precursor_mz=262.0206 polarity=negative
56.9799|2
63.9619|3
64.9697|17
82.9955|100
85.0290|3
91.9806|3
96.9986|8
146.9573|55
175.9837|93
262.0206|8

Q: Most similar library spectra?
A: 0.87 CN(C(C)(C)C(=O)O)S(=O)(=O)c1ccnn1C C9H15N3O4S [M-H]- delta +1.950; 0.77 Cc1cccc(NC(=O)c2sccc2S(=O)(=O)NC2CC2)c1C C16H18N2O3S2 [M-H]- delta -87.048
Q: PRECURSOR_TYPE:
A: [M-H]-
Q: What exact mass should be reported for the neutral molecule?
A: 263.0286
Q: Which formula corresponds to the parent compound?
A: C9H13NO4S2
Q: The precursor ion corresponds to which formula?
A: C9H12NO4S2-
Q: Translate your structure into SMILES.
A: CN(C(C)(C)C(=O)O)S(=O)(=O)c1cccs1
Q: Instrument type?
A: Orbitrap ID-X
Q: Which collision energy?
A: NCE 20/30/60 merged
